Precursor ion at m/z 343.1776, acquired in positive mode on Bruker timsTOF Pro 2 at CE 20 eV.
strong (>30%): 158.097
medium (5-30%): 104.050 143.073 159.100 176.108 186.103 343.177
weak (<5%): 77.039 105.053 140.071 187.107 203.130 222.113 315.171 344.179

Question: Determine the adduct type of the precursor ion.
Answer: [M+H]+
Question: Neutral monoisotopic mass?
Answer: 342.1692
Question: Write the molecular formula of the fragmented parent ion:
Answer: C18H23N4O3+
Question: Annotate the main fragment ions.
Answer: 186.103 C11H12N3+; 140.071 C7H10NO2+
Question: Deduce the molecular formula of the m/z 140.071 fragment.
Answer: C7H10NO2+
Question: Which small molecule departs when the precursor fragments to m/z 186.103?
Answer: C7H11NO3
Question: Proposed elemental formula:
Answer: C18H22N4O3
Question: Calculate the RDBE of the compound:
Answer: 10
Question: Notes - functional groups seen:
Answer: carboxylic acid, amide, benzene ring
Question: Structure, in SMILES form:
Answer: CC(C)(NC(=O)C1CCC(C(=O)O)C1)c1cn(-c2ccccc2)nn1
